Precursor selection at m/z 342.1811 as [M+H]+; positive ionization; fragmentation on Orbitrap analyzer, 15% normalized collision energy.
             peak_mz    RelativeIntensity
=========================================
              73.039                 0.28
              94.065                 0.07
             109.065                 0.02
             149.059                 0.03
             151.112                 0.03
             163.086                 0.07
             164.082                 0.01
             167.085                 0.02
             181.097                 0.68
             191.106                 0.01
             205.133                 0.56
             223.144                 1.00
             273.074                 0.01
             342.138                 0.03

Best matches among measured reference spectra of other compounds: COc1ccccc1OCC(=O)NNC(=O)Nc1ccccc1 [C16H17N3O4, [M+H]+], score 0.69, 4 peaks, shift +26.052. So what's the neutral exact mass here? 341.1739. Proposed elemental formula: C19H23N3O3. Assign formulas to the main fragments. 223.144 C12H19N2O2+, 205.133 C12H17N2O+, 181.097 C9H13N2O2+. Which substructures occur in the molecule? amide; urea; benzene ring. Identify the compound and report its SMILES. Cc1ccc(C(C)C)c(OCC(=O)NNC(=O)Nc2ccccc2)c1.
